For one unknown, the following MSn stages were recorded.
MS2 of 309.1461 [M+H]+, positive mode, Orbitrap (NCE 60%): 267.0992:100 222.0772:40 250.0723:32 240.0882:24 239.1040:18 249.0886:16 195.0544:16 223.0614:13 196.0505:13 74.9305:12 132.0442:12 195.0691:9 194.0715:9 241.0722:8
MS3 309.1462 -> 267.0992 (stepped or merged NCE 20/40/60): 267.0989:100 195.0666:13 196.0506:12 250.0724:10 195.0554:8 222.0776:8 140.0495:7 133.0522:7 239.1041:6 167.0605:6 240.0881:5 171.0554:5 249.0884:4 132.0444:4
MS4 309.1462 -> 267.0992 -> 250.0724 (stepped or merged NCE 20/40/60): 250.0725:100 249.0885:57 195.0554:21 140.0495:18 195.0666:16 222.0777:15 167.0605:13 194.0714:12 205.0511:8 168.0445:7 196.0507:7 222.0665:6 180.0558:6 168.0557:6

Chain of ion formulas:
C16H17N6O+ -(C3H6)-> C13H11N6O+ -(H3N)-> C13H8N5O+
1. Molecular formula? C16H16N6O
2. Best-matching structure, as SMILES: CC(C)n1nc(-c2cc3cc(O)ccc3[nH]2)c2c(N)ncnc21
